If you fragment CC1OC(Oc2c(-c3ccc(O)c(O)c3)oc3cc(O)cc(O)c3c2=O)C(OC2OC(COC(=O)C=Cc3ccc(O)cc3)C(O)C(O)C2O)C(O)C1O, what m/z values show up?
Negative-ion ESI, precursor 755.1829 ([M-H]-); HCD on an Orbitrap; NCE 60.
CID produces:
Ion m/z:
151.0039, 178.9991, 243.0305, 254.0226, 255.0306, 271.0255, 300.0287, 301.0364
rel. int.:
171, 73, 116, 54, 412, 914, 1000, 71
